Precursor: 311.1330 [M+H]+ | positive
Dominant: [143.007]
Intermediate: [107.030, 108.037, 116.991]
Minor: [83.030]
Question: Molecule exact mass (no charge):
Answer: 310.1248
Question: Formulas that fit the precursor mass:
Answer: C12H21F2N2O3P (-0.2 ppm), C16H20ClFN2O (+2.9 ppm), C13H26O4S2 (-4.9 ppm), C13H24ClFN2OS (-8.0 ppm); 37 CHNOPSFCl formulas within 10 ppm
Question: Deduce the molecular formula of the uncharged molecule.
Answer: C16H20ClFN2O
Question: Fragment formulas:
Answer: 143.007 C7H5ClF+, 108.037 C7H5F+, 107.030 C7H4F+
Question: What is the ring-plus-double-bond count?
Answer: 7
Question: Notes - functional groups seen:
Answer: lactam, tertiary amine, benzene ring, piperidine, aryl fluoride, aryl chloride
Question: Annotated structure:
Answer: O=C1CC(C2CCCCN2Cc2cc(F)ccc2Cl)CN1
Question: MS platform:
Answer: Bruker timsTOF Pro 2
Question: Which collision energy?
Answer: 60 eV
Question: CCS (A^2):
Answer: 169.2
